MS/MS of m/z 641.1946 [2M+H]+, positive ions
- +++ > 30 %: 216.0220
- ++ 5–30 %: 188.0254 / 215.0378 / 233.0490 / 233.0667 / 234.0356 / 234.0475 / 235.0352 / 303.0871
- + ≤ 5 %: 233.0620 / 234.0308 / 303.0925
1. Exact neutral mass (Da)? 320.0928
2. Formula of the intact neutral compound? C16H17ClN2O3
3. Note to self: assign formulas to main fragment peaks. 216.0220 C12H7ClNO+, 215.0378 C12H8ClN2+, 188.0254 C11H7ClN+
4. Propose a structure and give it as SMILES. CC(CO)(CO)NC(=O)c1cc(-c2ccccn2)ccc1Cl
5. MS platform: Bruker timsTOF Pro 2
6. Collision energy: 60 eV
7. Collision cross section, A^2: 234.5
